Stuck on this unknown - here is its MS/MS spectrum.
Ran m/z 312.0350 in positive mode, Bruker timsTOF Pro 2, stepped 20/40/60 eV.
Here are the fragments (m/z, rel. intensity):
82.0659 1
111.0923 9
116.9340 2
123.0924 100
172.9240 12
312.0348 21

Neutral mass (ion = [M+H]+): 312.0350 - 1.0073 = 311.0277 Da.
Allowing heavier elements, C12H14BrN3O2 fits at +2.5 ppm (RDBE 7).
Peak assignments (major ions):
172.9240 C5H2BrO2+, loss of C7H13N3
123.0924 C7H11N2+, loss of C5H4BrNO2
111.0923 C6H11N2+, loss of C6H4BrNO2
Answer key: 5-bromo-N-[(1,3,5-trimethyl-1H-pyrazol-4-yl)methyl]furan-2-carboxamide (C12H14BrN3O2); SMILES Brc1ccc(C(=O)NCc2c(C)nn(C)c2C)o1
